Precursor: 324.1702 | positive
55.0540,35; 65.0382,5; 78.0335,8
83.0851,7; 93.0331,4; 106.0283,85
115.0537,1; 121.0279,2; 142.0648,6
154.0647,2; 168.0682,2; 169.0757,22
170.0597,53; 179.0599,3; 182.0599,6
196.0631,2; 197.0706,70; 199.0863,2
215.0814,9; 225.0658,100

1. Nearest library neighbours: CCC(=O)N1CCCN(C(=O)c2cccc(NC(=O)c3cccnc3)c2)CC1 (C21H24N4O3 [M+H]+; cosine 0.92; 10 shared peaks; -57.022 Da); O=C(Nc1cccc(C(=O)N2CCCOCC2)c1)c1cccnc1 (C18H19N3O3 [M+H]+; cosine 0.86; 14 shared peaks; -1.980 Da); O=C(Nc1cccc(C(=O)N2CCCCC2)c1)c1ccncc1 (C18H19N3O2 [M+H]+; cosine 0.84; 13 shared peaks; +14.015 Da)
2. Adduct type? [M+H]+
3. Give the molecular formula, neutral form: C19H21N3O2
4. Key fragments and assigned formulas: 225.0658 C13H9N2O2+; 215.0814 C12H11N2O2+; 197.0706 C12H9N2O+; 170.0597 C11H8NO+; 169.0757 C11H9N2+; 106.0283 C6H4NO+; 78.0335 C5H4N+; 55.0540 C4H7+
5. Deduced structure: O=C(Nc1cccc(C(=O)NC2CCCCC2)c1)c1cccnc1
6. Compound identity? N-{3-[(cyclohexylamino)carbonyl]phenyl}nicotinamide
7. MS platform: Orbitrap ID-X
8. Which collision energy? 60% (normalized)
